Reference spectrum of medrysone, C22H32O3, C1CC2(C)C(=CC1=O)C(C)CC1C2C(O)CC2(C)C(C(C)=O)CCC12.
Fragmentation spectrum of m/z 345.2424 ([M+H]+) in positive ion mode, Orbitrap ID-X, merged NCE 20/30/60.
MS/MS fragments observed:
43.0177	65
79.0539	16
83.0488	15
85.0644	35
91.0539	19
93.0695	18
95.0852	17
97.0644	100
105.0695	33
107.0852	19
119.0852	22
123.0801	18
135.0800	53
137.0957	50
285.2210	15
309.2209	33
327.2316	59
345.2419	81
